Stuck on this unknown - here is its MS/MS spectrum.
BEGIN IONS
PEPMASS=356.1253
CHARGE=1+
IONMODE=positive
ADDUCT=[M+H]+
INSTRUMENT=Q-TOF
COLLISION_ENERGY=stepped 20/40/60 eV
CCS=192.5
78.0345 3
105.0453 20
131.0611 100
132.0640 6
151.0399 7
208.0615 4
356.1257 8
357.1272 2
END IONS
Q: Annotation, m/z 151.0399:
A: C8H7O3+
Q: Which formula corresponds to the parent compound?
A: C18H17N3O5
Q: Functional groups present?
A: ester, amide, methoxy, benzene ring, pyridine, imidazole
Q: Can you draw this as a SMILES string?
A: COc1cc(C(=O)OCc2cn3ccccc3n2)ccc1OCC(N)=O
